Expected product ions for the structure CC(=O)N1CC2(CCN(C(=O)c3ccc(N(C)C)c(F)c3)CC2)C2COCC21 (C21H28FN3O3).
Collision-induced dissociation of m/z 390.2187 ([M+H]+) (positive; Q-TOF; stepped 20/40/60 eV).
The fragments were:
mz	Abund	label
109.046	2	C7H6F+
123.049	4	C7H6FN+
138.073	9	C8H9FN+
166.067	100	C9H9FNO+
209.130	9
251.140	14	C13H19N2O3+
390.220	80	C21H29FN3O3+
CCS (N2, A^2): 196.9
